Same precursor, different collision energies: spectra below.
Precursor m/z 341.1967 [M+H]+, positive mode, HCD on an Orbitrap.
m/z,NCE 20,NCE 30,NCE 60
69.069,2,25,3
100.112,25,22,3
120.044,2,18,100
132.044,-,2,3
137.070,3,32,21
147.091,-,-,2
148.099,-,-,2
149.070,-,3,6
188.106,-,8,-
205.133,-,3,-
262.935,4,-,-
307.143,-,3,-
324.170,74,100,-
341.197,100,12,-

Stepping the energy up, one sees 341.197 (C19H25N4O2+) lose its lead to 120.044 (C7H6NO+).
1. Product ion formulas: 324.170 C19H22N3O2+; 137.070 C7H9N2O+; 120.044 C7H6NO+; 69.069 C5H9+
2. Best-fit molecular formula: C19H24N4O2
3. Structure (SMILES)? N=C(N)c1ccc(OCCCCCOc2ccc(C(=N)N)cc2)cc1
4. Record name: pentamidine
